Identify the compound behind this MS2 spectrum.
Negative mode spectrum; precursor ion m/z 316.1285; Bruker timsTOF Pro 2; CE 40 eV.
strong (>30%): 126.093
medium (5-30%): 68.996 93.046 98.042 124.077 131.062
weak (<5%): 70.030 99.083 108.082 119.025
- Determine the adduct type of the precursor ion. [M-H]-
- What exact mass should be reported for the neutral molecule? 317.1351
- Precursor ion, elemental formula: C14H17F3N3O2-
- Which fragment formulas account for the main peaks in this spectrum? 131.062 C8H7N2-, 126.093 C7H12NO-, 124.077 C7H10NO-, 108.082 C7H10N-, 93.046 C5H5N2-, 68.996 CF3-
- Identify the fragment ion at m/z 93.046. C5H5N2-
- Neutral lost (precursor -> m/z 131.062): C6H10F3NO2
- Neutral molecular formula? C14H18F3N3O2
- Index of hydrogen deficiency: 6
- Which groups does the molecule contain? urea; pyridine; morpholine; trifluoromethyl
- In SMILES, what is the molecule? CC1(C)CN(C(=O)Nc2cccnc2)CC(C)(C(F)(F)F)O1
